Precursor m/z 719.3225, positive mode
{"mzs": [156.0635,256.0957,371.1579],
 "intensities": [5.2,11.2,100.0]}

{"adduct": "[2M+Na]+", "neutral_mass": "348.1685", "formula": "C18H24N2O5", "fragments": "371.1579 C18H24N2NaO5+; 256.0957 C15H14NO3+; 156.0635 C5H11NNaO3+", "smiles": "COCCN(CC(=O)O)C(=O)CC1c2ccccc2CCN1C(C)=O", "instrument": "Bruker timsTOF Pro 2", "collision_energy": "40 eV", "ccs": "263.6"}
